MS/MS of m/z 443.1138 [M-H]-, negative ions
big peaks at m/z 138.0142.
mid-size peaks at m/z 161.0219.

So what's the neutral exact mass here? 444.1218. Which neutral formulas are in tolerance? C21H23F3O5S (-1.7 ppm), C21H29ClO4S2 (+3.4 ppm), C12H27Cl2FN4O8 (+4.7 ppm); 155 CHNOPSFCl formulas within 5 ppm. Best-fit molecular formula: C21H23F3O5S. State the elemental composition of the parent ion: C21H22F3O5S-. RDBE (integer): 9. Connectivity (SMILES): CCOC(COc1ccc(C(F)(F)F)cc1)CSc1ccc(OCC(=O)O)c(C)c1. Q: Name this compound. Seladelpar. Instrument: Orbitrap ID-X. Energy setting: NCE 60%.
